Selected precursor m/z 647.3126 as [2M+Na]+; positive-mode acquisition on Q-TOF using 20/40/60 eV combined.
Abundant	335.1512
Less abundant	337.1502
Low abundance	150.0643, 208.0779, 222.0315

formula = C14H24N4O2S
smiles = COCCn1cnnc1SCC(=O)N1C(C)CCCC1C
